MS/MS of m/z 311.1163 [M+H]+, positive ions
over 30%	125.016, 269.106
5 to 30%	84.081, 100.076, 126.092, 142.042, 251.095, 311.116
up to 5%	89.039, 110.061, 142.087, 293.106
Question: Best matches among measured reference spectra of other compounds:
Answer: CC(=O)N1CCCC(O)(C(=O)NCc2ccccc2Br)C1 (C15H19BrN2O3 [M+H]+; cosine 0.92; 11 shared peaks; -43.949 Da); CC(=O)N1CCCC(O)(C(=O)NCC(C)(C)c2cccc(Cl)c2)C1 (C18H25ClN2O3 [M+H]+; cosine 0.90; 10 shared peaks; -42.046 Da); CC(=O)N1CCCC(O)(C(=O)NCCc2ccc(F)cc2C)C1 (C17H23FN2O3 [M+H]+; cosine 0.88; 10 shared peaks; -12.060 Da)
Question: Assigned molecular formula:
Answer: C15H19ClN2O3
Question: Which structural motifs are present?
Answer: amide, alcohol, benzene ring, piperidine, aryl chloride
Question: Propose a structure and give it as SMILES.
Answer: CC(=O)N1CCCC(O)(C(=O)NCc2ccccc2Cl)C1
Question: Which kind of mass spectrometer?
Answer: Bruker timsTOF Pro 2
Question: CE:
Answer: stepped 20/40/60 eV
Question: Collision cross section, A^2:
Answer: 168.0
